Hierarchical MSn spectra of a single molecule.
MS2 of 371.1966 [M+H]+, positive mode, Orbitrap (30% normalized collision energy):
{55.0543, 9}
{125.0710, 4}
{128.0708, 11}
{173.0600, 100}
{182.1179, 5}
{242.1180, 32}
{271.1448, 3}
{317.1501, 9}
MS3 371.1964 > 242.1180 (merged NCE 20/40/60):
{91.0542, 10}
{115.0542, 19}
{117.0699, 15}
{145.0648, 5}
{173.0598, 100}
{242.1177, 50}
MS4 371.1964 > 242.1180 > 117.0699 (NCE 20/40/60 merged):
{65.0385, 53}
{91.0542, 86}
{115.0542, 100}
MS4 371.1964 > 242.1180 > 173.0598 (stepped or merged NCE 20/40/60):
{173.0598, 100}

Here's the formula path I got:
C21H27N2O4+ -(C6H11NO2)-> C15H16NO2+ -(C6H7NO2)-> C9H9+
C21H27N2O4+ -(C6H11NO2)-> C15H16NO2+ -(C4H7N)-> C11H9O2+
{"formula": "C21H26N2O4", "smiles": "C1(CN(CC(=O)O)C2CC(NC(=O)c3coc4cc(C)c(C)cc34)C2)CC1"}
